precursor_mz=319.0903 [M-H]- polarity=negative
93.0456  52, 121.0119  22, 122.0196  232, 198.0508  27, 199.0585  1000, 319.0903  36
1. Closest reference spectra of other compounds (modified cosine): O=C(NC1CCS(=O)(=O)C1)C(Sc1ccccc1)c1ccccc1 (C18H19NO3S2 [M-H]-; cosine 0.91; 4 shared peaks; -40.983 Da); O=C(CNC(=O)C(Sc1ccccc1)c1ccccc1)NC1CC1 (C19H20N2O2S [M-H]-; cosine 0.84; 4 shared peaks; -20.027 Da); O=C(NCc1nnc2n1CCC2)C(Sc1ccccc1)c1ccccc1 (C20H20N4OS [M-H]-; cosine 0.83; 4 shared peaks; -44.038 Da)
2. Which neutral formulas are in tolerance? C11H20N4O3S2 (-0.3 ppm), C19H16N2OS (-2.4 ppm), C12H18F5O2P (+3.5 ppm); 34 CHNOPSFCl formulas within 5 ppm
3. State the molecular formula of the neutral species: C19H16N2OS
4. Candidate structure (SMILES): O=C(Nc1ccncc1)C(Sc1ccccc1)c1ccccc1
5. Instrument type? Orbitrap ID-X, MSn scans merged into one pseudo-MS2
6. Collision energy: merged NCE 15/20/40/60
